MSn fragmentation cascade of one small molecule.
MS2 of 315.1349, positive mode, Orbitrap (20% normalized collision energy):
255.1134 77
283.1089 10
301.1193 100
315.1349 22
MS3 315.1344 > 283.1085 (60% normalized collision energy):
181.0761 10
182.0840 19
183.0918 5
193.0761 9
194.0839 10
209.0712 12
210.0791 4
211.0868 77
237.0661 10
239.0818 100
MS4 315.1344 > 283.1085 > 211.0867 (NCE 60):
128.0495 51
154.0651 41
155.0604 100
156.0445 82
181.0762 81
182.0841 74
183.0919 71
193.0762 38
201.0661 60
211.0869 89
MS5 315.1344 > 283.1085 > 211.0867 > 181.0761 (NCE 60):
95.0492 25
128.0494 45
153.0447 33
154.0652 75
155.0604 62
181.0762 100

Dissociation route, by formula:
C17H19N2O4+ -(CH4O)-> C16H15N2O3+ -(C3H4O2)-> C13H11N2O+ -(CH2O)-> C12H9N2+
adduct: [M+H]+
formula: C17H18N2O4
smiles: CCc1c(C(=O)OC)ncc2[nH]c3cc(OC)c(OC)cc3c12
name: DMCM
